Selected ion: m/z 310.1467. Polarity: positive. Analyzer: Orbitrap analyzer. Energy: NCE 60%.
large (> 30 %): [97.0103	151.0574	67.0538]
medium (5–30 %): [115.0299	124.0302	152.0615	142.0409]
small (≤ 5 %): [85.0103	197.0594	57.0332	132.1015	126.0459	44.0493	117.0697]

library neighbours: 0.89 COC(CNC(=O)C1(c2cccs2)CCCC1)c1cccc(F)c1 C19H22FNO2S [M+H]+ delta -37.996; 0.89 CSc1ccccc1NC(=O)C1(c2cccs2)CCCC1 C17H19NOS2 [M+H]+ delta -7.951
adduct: [M+H]+
neutral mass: 309.1399
formula: C16H23NO3S
rdbe: 6
smiles: CN(CC1COCCO1)C(=O)C1(c2cccs2)CCCC1
